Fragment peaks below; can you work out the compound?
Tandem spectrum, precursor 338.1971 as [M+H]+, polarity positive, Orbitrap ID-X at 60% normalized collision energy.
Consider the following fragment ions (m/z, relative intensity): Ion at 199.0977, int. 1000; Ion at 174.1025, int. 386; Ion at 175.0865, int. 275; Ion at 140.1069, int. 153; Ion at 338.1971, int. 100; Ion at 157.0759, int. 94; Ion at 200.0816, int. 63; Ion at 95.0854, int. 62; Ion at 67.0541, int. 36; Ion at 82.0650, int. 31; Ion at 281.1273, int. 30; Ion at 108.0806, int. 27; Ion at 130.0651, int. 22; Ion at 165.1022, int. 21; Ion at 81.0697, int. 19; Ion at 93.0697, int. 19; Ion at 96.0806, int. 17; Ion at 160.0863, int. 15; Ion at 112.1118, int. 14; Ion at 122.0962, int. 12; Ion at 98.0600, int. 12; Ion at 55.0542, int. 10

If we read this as [M+H]+, the neutral should be 338.1971 - 1.0073 = 337.1898 Da.
11 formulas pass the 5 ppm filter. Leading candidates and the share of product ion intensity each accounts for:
C15H28FNO6 -0.7 ppm, 60%
C19H23N5O -1.3 ppm, 99%
C16H24FN5O2 -4.7 ppm, 52%
m/z 174.1025 fits C19H23N5O (as C10H12N3+) and rules out C15H28FNO6.
Fragment-based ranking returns C19H23N5O; error = -1.3 ppm, RDBE = 11.
My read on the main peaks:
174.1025 C10H12N3+, loss of C9H12N2O
157.0759 C10H9N2+, loss of C9H15N3O
The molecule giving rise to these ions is Cc1nc(Nc2nc(=O)cc(CCC(C)C)[nH]2)nc2c(C)cccc12 (C19H23N5O).
